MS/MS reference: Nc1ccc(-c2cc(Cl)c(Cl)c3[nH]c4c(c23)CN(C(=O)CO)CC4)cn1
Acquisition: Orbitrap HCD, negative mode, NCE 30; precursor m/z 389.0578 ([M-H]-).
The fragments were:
# s (>30%)
314.0244, 302.0244, 74.0245
# m (5-30%)
389.0560
# w (<5%)
316.0398, 304.0403, 72.0089
